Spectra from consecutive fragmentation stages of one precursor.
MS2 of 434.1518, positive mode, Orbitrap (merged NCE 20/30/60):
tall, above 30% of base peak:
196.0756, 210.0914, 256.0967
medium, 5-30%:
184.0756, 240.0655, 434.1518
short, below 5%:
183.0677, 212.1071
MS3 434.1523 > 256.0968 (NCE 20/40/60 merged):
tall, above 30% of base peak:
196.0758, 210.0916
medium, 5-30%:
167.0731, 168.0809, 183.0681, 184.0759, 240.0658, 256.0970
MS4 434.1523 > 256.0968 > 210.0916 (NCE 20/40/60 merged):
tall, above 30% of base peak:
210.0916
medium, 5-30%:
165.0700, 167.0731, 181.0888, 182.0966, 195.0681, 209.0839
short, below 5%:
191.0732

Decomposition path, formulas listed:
C26H25ClNO3+ -(C11H11Cl)-> C15H14NO3+ -(CH2O2)-> C14H12NO+
Give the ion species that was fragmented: [M+H]+
What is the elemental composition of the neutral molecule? C26H24ClNO3
2D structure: OC(=O)C=Cc1cnc2ccc(OC(C)c3c(Cl)cccc3C3CC3)cc2c1C1CC1
